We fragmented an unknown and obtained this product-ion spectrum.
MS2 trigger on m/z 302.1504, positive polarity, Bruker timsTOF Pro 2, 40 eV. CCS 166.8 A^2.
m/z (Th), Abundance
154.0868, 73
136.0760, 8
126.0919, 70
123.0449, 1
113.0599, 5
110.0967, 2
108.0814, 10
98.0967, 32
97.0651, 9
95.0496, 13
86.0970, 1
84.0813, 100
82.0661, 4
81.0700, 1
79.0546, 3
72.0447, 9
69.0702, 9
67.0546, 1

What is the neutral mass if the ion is [M+H]+? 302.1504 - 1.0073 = 301.1431 Da.
31 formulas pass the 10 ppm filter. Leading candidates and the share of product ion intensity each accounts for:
C16H19N3O3 +1.6 ppm, 99%
C13H20FN3O4 -2.2 ppm, 99%
C14H24NO4P -3.9 ppm, 99%
C15H24ClNO3 -4.5 ppm, 99%
C10H20N7O2P +5.0 ppm, 99%
Tie-break: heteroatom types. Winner C16H19N3O3 (+1.6 ppm, RDBE 9); runner-up C13H20FN3O4 needs more element kinds.
Fragments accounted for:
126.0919 C7H12NO+, loss of C9H8N2O2
108.0814 C7H10N+, loss of C9H10N2O3
98.0967 C6H12N+, loss of C10H8N2O3
97.0651 C6H9O+, loss of C10H11N3O2
95.0496 C6H7O+, loss of C10H13N3O2
84.0813 C5H10N+, loss of C11H10N2O3
82.0661 C5H8N+, loss of C11H12N2O3
72.0447 C3H6NO+, loss of C13H14N2O2
69.0702 C5H9+, loss of C11H11N3O3
Substructures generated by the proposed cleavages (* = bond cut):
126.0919 *C1CCCCN(C)C1=O
95.0496 *Oc1ccccc1*
84.0813 *CCCCN(*)C
82.0661 *CCCCN(*)C
Spectrum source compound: COc1ccccc1-c1noc(C2CCCCN(C)C2=O)n1, C16H19N3O3.
